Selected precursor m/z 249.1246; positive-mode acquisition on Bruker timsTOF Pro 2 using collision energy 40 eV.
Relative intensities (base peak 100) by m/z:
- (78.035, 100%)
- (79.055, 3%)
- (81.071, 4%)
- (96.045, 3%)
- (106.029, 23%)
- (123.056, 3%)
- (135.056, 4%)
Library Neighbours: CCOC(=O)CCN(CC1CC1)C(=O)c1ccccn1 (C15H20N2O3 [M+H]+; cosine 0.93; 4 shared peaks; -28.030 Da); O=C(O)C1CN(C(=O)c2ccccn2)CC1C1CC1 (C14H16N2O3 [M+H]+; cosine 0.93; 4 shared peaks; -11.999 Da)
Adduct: [M+H]+
Formula: C13H16N2O3
Precursor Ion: C13H17N2O3+
Smiles: CC1CC(C(=O)O)CCN1C(=O)c1ccccn1
